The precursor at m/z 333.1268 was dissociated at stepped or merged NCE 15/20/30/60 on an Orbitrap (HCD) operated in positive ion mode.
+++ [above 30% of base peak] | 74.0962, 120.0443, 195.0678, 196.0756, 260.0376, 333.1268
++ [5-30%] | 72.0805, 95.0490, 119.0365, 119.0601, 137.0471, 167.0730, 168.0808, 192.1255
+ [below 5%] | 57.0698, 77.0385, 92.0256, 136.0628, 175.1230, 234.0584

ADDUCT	[M+H]+
NEUTRAL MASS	332.1195
FORMULA	C17H20N2O3S
DIAGNOSTIC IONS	77.0385 = phenyl, 57.0698 = butyl cation
SMILES	c1cccc(S(=O)(=O)Nc2ccccc2C(=O)NC(C)CC)c1
